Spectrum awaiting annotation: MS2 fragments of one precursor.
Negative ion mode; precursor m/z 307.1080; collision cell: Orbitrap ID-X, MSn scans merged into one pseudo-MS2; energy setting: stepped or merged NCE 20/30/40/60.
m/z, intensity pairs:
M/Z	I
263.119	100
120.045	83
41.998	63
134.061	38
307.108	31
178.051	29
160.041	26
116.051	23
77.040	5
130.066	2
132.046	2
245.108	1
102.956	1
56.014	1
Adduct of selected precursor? [M-H]-. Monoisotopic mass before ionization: 308.1161. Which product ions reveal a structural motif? 41.998 = cyanate. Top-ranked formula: C18H16N2O3. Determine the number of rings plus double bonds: 12. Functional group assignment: carboxylic acid, amide, benzene ring, indole. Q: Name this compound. N-benzoyltryptophan. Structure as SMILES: O=C(NC(Cc1c[nH]c2ccccc12)C(=O)O)c1ccccc1.
